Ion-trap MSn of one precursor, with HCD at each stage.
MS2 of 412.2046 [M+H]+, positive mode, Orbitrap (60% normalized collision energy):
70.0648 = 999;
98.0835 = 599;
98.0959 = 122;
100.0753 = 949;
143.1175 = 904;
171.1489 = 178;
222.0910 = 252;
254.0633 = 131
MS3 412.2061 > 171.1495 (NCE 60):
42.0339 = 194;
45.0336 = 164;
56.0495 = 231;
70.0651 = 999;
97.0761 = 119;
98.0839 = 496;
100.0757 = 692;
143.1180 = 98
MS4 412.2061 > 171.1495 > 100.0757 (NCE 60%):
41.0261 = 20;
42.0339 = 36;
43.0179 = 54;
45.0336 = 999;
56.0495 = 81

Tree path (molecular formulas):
C23H30N3O2S+ -(C14H11NOS)-> C9H19N2O+ -(C4H9N)-> C5H10NO+
FORMULA	C23H29N3O2S
CLASS	Phenothiazines
NAME	Acetophenazine
SMILES	CC(=O)c1ccc2c(c1)N(CCCN1CCN(CCO)CC1)c1ccccc1S2
